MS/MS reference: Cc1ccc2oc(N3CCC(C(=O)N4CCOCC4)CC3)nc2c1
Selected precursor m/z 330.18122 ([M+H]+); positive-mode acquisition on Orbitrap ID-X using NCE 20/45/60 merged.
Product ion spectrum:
strong (>30%): 161.07085 [C9H9N2O+] 215.11814 [C13H15N2O+] 330.18114 [C18H24N3O3+]
medium (5-30%): 70.02858 [C3H4NO+] 88.07554 [C4H10NO+] 182.11767 [C10H16NO2+] 187.08653 [C11H11N2O+] 243.11292 [C14H15N2O2+]
weak (<5%): 67.05408 [C5H7+] 114.05479 [C5H8NO2+] 148.06297 [C8H8N2O+]
